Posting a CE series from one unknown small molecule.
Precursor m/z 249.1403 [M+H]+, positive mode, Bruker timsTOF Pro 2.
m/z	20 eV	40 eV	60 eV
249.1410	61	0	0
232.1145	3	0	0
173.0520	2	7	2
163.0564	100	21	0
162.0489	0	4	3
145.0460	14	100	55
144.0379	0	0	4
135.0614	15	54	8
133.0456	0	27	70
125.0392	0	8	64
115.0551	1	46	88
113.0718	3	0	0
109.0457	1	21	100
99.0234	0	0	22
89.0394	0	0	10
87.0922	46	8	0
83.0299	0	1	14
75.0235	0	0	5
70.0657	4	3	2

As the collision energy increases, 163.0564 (C10H8FO+) gives way to 109.0457 (C7H6F+) as the dominant ion.
Q: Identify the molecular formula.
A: C14H17FN2O
Q: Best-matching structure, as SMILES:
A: NC1CCN(C(=O)C2CC2c2cccc(F)c2)C1
